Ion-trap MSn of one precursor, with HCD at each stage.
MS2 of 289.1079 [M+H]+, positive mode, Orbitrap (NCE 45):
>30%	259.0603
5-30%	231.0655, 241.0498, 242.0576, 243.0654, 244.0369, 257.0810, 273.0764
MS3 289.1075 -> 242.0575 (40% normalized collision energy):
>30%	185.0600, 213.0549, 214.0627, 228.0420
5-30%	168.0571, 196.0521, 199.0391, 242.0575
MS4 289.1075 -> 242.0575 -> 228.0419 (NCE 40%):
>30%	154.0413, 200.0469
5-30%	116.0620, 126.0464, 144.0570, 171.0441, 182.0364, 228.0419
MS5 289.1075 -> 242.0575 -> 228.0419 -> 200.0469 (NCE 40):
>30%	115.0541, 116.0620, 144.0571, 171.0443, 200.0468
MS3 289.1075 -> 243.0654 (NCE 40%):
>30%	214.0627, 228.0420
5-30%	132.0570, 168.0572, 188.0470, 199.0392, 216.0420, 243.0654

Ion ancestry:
C16H17O5+ -(C2H7O)-> C14H10O4+ -(CH2)-> C13H8O4+ -(CO)-> C12H8O3+
C16H17O5+ -(C2H6O)-> C14H11O4+
{"formula": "C16H16O5", "class": "Phenylpropanoids and polyketides > Coumarins and derivatives > Pyranocoumarins", "smiles": "O1c2c(c(OC)c3ccc(=O)oc3c2OC)C=CC1(C)C", "name": "Racemosin"}
